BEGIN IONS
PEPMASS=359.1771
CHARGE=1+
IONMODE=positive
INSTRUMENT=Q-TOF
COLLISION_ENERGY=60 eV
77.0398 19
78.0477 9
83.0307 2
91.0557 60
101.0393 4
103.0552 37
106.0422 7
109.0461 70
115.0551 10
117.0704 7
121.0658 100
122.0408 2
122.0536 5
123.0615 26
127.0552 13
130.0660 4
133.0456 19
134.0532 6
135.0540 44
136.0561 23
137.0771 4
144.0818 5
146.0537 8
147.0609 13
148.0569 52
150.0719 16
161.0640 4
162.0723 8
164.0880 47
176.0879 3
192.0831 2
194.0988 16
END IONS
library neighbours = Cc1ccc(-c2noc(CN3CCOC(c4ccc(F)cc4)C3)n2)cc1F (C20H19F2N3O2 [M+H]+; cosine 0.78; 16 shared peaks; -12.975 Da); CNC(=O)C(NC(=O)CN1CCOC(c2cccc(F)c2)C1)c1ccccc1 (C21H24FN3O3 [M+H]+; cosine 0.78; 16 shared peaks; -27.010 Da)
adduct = [M+H]+
neutral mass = 358.1693
candidate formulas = C20H23FN2O3 (+1.5 ppm), C15H29F3N2S2 (-7.3 ppm), C17H27FN2O3S (-7.9 ppm), C25H23FO (-9.7 ppm); 67 CHNOPSFCl formulas within 10 ppm
formula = C20H23FN2O3
precursor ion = C20H24FN2O3+
fragments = 164.0880 C10H11FN+, 148.0569 C9H7FN+, 136.0561 C8H7FN+, 123.0615 C8H8F+, 109.0461 C7H6F+
groups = amide; methoxy; tertiary amine; benzene ring; morpholine; aryl fluoride
smiles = N(Cc1cccc(OC)c1)C(=O)CN1CCOC(c2cccc(F)c2)C1
